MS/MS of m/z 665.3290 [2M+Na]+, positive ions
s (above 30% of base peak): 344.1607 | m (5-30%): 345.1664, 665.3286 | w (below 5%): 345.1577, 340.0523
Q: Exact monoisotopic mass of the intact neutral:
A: 321.1702
Q: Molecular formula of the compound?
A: C17H19N7
Q: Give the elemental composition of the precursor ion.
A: C34H38N14Na+
Q: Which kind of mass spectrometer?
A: Bruker timsTOF Pro 2
Q: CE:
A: 20 eV
Q: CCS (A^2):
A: 285.0
